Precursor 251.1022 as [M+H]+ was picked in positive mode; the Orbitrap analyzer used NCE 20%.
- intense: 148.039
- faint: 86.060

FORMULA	C12H14N2O4
PRECURSOR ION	C12H15N2O4+
FRAGMENTS	148.039 C8H6NO2+
SMILES	C(CCNC(=O)c1cccc(C(N)=O)c1)C(=O)O
